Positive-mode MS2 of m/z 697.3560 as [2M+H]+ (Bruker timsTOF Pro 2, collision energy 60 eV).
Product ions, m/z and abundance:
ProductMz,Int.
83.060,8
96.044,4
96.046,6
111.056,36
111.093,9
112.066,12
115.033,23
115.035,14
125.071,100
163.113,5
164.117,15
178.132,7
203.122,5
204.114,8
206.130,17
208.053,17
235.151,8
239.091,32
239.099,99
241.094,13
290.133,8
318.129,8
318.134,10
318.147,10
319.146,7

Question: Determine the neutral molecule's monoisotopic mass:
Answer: 348.1732
Question: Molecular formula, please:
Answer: C16H24N6OS
Question: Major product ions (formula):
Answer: 125.071 C6H9N2O+, 115.033 C4H7N2S+, 111.056 C5H7N2O+
Question: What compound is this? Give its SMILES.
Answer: CCc1nnc(CNC2CC(=O)N(C)C2c2c(C)nn(C)c2C)s1
